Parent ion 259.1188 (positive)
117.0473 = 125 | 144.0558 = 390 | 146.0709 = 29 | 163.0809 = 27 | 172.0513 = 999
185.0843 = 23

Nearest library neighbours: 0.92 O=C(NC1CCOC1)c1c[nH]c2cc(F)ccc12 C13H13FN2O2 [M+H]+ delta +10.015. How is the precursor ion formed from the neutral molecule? [M+H-CH3OH]+. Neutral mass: 290.1379. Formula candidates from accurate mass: C12H20F2N4S (+0.2 ppm), C14H18N4O3 (-0.5 ppm), C10H22F3N2O2P (+2.2 ppm), C12H17F3N4O (+7.9 ppm); 20 CHNOPSFCl formulas within 10 ppm. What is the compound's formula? C14H18N4O3. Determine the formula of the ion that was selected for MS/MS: C13H15N4O2+. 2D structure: COCC(O)CN(C)C(=O)c1ccc(-c2ncn[nH]2)cc1. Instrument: Bruker timsTOF Pro 2. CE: 40 eV. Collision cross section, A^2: 160.4.
